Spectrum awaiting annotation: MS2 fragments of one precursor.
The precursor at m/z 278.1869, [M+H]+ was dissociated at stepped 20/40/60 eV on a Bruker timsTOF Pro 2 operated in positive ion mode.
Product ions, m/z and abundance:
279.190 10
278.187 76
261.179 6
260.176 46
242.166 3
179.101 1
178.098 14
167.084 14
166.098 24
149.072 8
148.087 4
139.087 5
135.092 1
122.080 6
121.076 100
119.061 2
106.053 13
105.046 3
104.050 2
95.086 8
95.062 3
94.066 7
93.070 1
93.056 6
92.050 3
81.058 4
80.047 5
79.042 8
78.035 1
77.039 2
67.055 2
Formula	C15H23N3O2
Name	4-(dimethylamino)-N-{[(1R,2S)-2-hydroxycyclohexyl]methyl}pyridine-2-carboxamide
Smiles	C1CCCC(CNC(=O)c2cc(N(C)C)ccn2)C1O
